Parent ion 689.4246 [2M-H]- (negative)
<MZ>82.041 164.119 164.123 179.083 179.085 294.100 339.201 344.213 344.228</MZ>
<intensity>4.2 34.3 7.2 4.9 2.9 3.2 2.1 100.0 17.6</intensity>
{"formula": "C18H27N5O2", "fragments": "179.083 C9H11N2O2-; 164.119 C9H14N3-; 82.041 C3H4N3-", "smiles": "O=C(NCC1CC(=O)N(C2CC2)C1)Nc1ccnn1C1CCCCC1", "instrument": "Bruker timsTOF Pro 2", "collision_energy": "stepped 20/40/60 eV", "ccs": "261.4"}
